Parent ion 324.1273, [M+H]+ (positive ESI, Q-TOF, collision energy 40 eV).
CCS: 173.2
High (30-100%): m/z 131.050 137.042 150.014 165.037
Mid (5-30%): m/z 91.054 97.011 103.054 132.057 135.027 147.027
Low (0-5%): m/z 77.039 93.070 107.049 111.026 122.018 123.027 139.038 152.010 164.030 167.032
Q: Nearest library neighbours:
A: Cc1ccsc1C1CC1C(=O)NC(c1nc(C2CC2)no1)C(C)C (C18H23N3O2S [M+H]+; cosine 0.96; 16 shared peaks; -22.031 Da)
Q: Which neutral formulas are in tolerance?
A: C17H17N5S (-1.4 ppm), C14H15F2N5O2 (+2.0 ppm), C16H21NO4S (+2.8 ppm), C8H17F4N5O4 (-5.1 ppm), C11H21F4NO3S (+6.8 ppm); 43 CHNOPSFCl formulas within 10 ppm
Q: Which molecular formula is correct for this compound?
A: C16H21NO4S
Q: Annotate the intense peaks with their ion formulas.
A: 165.037 C9H9OS+; 150.014 C8H6OS+; 137.042 C8H9S+
Q: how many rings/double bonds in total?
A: 7
Q: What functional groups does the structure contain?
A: carboxylic acid; amide; thiophene
Q: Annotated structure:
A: Cc1ccsc1C1CC1C(=O)N(CC(=O)O)C1CCOCC1
